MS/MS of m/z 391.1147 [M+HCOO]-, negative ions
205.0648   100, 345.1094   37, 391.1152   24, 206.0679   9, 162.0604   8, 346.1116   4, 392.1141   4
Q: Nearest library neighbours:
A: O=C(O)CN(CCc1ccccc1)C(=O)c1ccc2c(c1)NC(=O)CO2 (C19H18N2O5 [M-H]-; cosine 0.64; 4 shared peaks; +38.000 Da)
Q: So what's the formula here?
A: C15H20F2N2O3S
Q: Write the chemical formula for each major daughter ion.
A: 345.1094 C15H19F2N2O3S-, 205.0648 C7H13N2O3S-, 162.0604 C6H12NO2S-
Q: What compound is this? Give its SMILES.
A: O=C(NCCc1ccc(F)c(F)c1)NCC1CCS(=O)(=O)CC1
Q: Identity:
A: 3-[2-(3,4-difluorophenyl)ethyl]-1-[(1,1-dioxo-1lambda6-thian-4-yl)methyl]urea
Q: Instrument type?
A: Bruker timsTOF Pro 2
Q: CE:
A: 20 eV
Q: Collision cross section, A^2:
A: 189.7
